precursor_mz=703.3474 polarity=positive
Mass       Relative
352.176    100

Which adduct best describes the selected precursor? [2M+H]+. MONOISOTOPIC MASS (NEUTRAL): 351.1695. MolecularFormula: C19H21N5O2. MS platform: Bruker timsTOF Pro 2. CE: 20/40/60 eV combined. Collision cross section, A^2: 262.4.
